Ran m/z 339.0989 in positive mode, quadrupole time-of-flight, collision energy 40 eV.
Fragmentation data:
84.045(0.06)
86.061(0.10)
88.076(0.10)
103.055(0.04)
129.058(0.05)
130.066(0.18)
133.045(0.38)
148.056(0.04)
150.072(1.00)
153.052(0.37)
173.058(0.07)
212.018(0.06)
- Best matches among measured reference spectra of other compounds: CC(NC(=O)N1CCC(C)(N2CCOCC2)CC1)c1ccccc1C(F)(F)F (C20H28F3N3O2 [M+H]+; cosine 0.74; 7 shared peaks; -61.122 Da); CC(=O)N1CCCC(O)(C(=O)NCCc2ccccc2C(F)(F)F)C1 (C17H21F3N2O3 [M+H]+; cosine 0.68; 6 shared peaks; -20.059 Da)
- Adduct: [M+H]+
- Formulas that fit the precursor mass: C13H17F3N2O3S (+1.3 ppm), C18H20ClFOS (+2.6 ppm), C13H20FO7P (-4.3 ppm), C12H20Cl2F4N2 (-6.9 ppm), C18H17ClF2O2 (+9.2 ppm); 95 CHNOPSFCl formulas within 10 ppm
- Formula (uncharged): C13H17F3N2O3S
- What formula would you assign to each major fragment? 153.052 C9H7F2+; 150.072 C9H9FN+; 133.045 C9H6F+
- Proposed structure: O=S(=O)(NCCc1ccccc1C(F)(F)F)N1CCOCC1
